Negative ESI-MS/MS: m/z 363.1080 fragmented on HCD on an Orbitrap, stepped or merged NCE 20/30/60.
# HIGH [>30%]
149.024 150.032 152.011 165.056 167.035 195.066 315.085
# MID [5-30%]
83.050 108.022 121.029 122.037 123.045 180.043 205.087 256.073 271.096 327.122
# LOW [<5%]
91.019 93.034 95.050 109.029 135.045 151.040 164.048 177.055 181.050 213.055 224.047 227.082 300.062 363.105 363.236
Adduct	[M-H]-
Formula	C18H20O8
Name	3-methoxy-4-[2-methoxy-4-(1,2,3-trihydroxypropyl)phenoxy]benzoic acid
Smiles	COc1cc(C(=O)O)ccc1Oc1ccc(C(O)C(O)CO)cc1OC
